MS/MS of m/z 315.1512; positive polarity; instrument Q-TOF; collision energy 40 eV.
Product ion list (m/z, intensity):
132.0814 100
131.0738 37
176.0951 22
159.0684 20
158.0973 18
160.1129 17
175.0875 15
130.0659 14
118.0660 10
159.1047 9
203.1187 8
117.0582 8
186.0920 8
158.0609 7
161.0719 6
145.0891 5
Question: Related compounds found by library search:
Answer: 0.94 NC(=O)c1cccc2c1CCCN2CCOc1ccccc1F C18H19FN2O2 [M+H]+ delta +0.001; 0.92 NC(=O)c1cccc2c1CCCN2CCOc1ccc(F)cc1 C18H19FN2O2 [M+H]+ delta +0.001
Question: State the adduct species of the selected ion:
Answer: [M+H]+
Question: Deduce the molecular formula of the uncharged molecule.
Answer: C18H19FN2O2
Question: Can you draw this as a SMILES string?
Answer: c1c(F)cccc1OCCN1CCCc2c(C(N)=O)cccc21
Question: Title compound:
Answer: 1-[2-(3-fluorophenoxy)ethyl]-1,2,3,4-tetrahydroquinoline-5-carboxamide
